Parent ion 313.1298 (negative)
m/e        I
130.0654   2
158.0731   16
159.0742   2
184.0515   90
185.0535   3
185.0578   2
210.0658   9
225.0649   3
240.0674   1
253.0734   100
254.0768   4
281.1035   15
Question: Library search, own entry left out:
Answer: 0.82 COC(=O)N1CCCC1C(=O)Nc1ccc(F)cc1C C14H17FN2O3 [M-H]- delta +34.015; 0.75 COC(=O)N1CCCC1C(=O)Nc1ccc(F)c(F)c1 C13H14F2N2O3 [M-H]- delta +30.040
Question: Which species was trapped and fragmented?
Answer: [M-H]-
Question: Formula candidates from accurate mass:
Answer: C16H26O2S2 (-1.1 ppm), C9H15FN10O2 (+2.3 ppm), C16H18N4O3 (-2.6 ppm), C9H23FN6OS2 (+3.8 ppm), C10H24FN4O2PS (+9.3 ppm); 41 CHNOPSFCl formulas within 10 ppm
Question: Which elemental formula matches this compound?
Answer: C16H18N4O3
Question: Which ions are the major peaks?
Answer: 281.1035 C15H13N4O2-; 253.0734 C13H9N4O2-; 210.0658 C12H8N3O-; 184.0515 C10H6N3O-; 158.0731 C9H8N3-
Question: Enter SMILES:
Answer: COC(=O)N1CCCC1C(=O)Nc1ccc(-c2cc[nH]n2)cc1
Question: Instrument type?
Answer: Bruker timsTOF Pro 2
Question: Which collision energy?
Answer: 40 eV
Question: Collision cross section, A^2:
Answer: 192.8
